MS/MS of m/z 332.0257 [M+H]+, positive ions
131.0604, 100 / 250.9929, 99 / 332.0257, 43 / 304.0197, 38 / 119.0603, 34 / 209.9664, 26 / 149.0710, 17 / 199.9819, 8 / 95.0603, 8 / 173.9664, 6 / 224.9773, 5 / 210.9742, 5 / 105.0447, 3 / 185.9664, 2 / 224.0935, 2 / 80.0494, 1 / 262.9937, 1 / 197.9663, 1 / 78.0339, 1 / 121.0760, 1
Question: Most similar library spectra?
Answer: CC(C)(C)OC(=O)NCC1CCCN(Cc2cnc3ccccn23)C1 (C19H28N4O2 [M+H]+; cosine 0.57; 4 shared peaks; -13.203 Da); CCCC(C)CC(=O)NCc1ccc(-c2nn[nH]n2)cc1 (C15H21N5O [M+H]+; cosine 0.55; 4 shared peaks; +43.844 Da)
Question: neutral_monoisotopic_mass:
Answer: 331.0181
Question: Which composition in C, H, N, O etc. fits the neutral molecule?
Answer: C12H10BrN7
Question: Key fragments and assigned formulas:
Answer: 173.9664 C4H5BrN3+
Question: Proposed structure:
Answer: Brc1cnc(NCc2cn(-c3ccncc3)nn2)nc1
Question: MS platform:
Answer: Orbitrap ID-X
Question: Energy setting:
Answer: NCE 15
